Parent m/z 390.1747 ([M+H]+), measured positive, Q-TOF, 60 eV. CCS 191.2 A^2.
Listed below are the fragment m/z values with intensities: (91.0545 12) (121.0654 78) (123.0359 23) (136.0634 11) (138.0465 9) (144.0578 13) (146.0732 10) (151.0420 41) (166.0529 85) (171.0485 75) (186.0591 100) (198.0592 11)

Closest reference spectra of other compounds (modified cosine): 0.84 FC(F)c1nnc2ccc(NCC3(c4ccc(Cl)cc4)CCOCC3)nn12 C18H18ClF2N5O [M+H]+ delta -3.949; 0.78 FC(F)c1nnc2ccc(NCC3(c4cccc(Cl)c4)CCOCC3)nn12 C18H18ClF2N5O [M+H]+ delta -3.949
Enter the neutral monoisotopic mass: 389.1663
Best-fit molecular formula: C19H21F2N5O2
Structure, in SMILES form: COc1ccc(C2(CNc3ccc4nnc(C(F)F)n4n3)CCOCC2)cc1
